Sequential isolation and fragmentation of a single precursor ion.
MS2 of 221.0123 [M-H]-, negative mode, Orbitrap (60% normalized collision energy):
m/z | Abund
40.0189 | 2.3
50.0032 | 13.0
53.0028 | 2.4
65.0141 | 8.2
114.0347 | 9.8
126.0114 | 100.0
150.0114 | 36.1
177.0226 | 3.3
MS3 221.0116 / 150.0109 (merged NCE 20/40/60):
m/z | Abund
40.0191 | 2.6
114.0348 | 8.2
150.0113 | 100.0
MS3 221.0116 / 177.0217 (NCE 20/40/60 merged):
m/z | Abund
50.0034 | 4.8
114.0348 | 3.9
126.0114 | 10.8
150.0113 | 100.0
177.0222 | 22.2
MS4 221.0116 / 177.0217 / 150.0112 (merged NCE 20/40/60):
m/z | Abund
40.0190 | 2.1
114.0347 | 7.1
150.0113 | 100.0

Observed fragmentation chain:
C10H6ClN2O2-, minus CO2 gives C9H6ClN2-, minus CHN gives C8H5ClN-
{"formula": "C10H7ClN2O2", "smiles": "O=C(O)c1cnn(-c2ccc(Cl)cc2)c1"}
